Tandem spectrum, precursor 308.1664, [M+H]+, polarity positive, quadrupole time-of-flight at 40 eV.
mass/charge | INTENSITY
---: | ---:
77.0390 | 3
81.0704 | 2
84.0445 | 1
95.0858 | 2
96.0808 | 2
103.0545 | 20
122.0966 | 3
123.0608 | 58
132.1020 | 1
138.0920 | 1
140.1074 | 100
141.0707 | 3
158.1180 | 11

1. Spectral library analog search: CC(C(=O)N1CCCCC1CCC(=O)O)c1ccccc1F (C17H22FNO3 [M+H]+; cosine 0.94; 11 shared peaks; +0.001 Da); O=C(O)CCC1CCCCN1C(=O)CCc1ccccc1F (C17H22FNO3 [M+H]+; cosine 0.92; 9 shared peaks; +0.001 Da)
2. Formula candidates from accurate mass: C14H23F2NO4 (-1.3 ppm), C17H22FNO3 (+2.4 ppm), C14H27Cl2N3 (+3.0 ppm), C9H21N7O5 (-4.2 ppm), C15H19F2N5 (-5.6 ppm); 21 CHNOPSFCl formulas within 10 ppm
3. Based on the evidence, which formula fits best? C17H22FNO3
4. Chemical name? 3-{1-[2-(3-fluorophenyl)propanoyl]piperidin-2-yl}propanoic acid
5. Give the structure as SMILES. CC(C(=O)N1CCCCC1CCC(=O)O)c1cccc(F)c1
